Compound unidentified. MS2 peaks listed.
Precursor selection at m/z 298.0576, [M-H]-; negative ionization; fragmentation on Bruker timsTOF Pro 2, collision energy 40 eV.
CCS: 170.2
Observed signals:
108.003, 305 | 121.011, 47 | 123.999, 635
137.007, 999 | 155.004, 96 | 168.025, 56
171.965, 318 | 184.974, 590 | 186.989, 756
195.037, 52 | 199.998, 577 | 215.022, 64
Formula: C13H17NO3S2
Groups: amide, thioether, benzene ring
Smiles: C=CCNC(=O)C(C)Sc1ccc(S(C)(=O)=O)cc1
